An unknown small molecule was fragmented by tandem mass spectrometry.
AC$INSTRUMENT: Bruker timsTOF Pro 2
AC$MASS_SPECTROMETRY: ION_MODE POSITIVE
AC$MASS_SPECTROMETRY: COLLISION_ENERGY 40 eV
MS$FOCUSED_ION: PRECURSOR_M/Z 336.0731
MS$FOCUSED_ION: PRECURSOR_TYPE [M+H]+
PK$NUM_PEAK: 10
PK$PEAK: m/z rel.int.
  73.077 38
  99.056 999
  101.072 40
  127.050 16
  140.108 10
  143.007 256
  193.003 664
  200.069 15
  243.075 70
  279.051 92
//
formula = C13H13ClF3N3O2
smiles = O=C1CN(C(=O)NC(c2ccc(Cl)cc2)C(F)(F)F)CCN1
